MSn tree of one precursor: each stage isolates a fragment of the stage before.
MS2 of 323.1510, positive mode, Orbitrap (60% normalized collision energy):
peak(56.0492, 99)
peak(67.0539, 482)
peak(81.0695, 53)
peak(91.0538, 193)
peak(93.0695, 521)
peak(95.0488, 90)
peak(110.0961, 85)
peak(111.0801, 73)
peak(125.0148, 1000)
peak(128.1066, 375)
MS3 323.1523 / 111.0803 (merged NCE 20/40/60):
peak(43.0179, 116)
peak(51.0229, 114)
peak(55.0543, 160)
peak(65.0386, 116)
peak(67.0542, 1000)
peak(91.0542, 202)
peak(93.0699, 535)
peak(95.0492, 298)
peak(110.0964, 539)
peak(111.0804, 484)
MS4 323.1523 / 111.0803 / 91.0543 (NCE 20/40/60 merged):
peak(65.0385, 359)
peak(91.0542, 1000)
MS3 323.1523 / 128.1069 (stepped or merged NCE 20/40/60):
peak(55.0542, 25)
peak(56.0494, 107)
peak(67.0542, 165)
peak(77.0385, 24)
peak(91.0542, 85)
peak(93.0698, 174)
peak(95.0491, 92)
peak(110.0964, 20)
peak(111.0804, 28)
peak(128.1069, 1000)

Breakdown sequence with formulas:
C17H24ClN2O2+, minus C10H13ClN2O gives C7H11O+, minus H4O gives C7H7+
C17H24ClN2O2+, minus C10H10ClNO gives C7H14NO+
1. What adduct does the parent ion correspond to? [M+H]+
2. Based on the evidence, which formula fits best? C17H23ClN2O2
3. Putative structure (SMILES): CCC(NC(=O)N1C2CCC1C(CO)C2)c1ccc(Cl)cc1
4. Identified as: N-[1-(4-chlorophenyl)propyl]-2-(hydroxymethyl)-7-azabicyclo[2.2.1]heptane-7-carboxamide
